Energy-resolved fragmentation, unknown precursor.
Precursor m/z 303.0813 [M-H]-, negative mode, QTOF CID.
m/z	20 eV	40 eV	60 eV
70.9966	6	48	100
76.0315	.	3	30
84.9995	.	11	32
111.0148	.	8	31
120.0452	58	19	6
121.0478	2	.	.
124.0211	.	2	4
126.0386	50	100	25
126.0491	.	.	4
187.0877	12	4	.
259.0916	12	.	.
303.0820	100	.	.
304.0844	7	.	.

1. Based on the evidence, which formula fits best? C15H16N2O3S
2. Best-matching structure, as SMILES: Cc1csc(C(C)CNC(=O)c2ccc(C(=O)O)cc2)n1
